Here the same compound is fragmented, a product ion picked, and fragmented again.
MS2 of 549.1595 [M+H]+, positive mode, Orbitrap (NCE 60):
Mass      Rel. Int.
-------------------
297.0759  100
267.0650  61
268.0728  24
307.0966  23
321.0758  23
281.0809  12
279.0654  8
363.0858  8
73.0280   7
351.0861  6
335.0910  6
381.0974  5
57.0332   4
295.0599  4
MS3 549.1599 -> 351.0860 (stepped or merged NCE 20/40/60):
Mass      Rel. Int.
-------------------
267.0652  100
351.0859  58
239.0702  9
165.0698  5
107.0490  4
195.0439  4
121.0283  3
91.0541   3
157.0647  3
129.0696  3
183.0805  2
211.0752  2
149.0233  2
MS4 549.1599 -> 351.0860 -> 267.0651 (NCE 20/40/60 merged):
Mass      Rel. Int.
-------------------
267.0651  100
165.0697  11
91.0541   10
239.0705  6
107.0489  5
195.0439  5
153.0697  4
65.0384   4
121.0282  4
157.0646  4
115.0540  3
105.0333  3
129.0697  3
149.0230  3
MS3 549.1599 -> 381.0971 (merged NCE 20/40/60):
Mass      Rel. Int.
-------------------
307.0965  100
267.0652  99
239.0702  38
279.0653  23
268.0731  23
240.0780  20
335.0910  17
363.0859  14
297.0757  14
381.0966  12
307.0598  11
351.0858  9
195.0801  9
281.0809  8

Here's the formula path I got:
C26H29O13+ -(C6H14O7)-> C20H15O6+ -(C4H4O2)-> C16H11O4+
C26H29O13+ -(C5H12O6)-> C21H17O7+
1. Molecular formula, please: C26H28O13
2. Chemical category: Phenylpropanoids and polyketides > Isoflavonoids
3. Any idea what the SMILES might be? O=c1c(-c2ccc(O)cc2)coc2c(C3OC(COC4OCC(O)C(O)C4O)C(O)C(O)C3O)c(O)ccc12
4. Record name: Puerarin 6''-O-xyloside
5. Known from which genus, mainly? Pueraria
